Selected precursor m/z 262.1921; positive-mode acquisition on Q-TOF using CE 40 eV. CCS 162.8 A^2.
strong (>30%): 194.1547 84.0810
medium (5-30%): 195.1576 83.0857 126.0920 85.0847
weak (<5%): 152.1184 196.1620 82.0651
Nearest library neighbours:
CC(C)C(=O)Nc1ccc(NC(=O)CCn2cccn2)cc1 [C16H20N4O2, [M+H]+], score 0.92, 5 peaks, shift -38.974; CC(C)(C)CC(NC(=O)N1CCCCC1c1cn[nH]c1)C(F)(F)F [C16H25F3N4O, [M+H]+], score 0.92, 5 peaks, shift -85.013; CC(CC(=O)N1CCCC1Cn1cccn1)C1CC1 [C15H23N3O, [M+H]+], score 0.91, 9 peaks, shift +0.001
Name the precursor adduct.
[M+H]+
Formula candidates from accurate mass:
C12H24FN3O2 (-1.7 ppm), C15H23N3O (+2.7 ppm), C13H28NO2P (-3.6 ppm), C14H28ClNO (-4.3 ppm), C8H20FN9 (+8.6 ppm)
State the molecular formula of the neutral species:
C15H23N3O
Assign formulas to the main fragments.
194.1547 C12H20NO+, 84.0810 C5H10N+, 83.0857 C6H11+
functional_groups:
amide, pyrrolidine, pyrazole
SMILES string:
O=C(CC1CCCC1)N1CCCC1Cn1cccn1
Which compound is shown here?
2-cyclopentyl-1-{2-[(1H-pyrazol-1-yl)methyl]pyrrolidin-1-yl}ethan-1-one
